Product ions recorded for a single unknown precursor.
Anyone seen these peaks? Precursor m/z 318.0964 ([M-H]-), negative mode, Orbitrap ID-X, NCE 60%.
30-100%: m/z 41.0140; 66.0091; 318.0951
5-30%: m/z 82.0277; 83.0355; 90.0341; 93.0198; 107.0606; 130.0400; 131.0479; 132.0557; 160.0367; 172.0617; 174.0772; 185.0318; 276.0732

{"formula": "C15H12F3N5", "smiles": "n1cnc2nc3c(c(Nc4cccc(C(F)(F)F)c4)n12)CCC3"}
